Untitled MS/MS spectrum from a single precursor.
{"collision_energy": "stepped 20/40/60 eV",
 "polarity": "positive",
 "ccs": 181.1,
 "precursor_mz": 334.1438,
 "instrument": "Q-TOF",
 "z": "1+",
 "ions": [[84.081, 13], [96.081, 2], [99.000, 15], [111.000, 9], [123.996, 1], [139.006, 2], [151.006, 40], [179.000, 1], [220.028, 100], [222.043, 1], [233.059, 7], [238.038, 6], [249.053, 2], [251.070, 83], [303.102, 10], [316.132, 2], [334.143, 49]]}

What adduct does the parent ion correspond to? [M+H]+. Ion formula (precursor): C16H21ClN5O+. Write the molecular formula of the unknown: C16H20ClN5O. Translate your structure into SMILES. C(=O)(c1nc(C)n(-c2ccc(Cl)cc2)n1)N1CCC(NC)CC1.
